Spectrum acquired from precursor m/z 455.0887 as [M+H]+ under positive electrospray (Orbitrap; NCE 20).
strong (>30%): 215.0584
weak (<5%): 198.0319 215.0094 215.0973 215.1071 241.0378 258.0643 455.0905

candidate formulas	C14H17ClF2N6O7 (-0.2 ppm), C12H20Cl2N10O3S (-0.7 ppm), C19H20Cl2N4O5 (+0.8 ppm), C15H25Cl2FO10 (+1.2 ppm), C13H23FO14S (+4.8 ppm); 196 CHNOPSFCl formulas within 5 ppm
formula	C19H20Cl2N4O5
precursor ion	C19H21Cl2N4O5+
fragments	215.0584 C9H12ClN2O2+
smiles	COc1cc(C=NNC(=O)NN=Cc2cc(Cl)c(OC)c(OC)c2)cc(Cl)c1OC
